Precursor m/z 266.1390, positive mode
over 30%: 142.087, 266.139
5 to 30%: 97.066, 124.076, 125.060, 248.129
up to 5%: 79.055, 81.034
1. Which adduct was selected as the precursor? [M+H]+
2. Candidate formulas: C14H19NO4 (+1.2 ppm), C11H20FNO5 (-3.1 ppm), C7H16F5N5 (-3.3 ppm), C7H16FN7O3 (+7.0 ppm); 12 CHNOPSFCl formulas within 10 ppm
3. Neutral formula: C14H19NO4
4. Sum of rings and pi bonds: 6
5. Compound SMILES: O=C(O)C1CC2CCC1N2C(=O)C1CC2CCC1O2
6. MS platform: Bruker timsTOF Pro 2
7. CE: 20 eV
8. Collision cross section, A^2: 156.1
